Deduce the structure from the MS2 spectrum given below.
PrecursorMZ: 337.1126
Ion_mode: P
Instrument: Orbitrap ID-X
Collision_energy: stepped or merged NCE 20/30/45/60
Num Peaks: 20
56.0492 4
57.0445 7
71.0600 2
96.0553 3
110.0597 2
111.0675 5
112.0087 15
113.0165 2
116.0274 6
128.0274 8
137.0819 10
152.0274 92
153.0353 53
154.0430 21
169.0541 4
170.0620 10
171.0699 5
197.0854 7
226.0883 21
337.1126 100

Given [M+H]+, one obtains M = 337.1126 - 1.0073 = 336.1053 Da.
Taking C15H17FN4O2S from the 40 candidates at 5 ppm (-0.9 ppm error, RDBE 9).
Assign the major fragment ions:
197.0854 C8H13N4S+, loss of C7H5FO2
171.0699 C6H11N4S+, loss of C9H7FO2
170.0620 C8H9FNO2+, loss of C7H9N3S
154.0430 C6H8N3S+, loss of C9H10FNO2
153.0353 C8H6FO2+, loss of C7H12N4S
152.0274 C6H6N3S+, loss of C9H12FNO2
128.0274 C4H6N3S+, loss of C11H12FNO2
116.0274 C3H6N3S+, loss of C12H12FNO2
112.0087 C4H4N2S+, loss of C11H14FN2O2
So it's Cc1nnc(N2CC(NC(=O)C(C)Oc3ccccc3F)C2)s1, which fits C15H17FN4O2S.
